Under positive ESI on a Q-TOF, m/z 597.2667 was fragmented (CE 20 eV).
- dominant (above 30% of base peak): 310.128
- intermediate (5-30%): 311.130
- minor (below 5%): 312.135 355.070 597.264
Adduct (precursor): [2M+Na]+
Composition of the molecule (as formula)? C14H17N5O2
Can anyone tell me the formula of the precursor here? C28H34N10NaO4+
Number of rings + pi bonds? 9
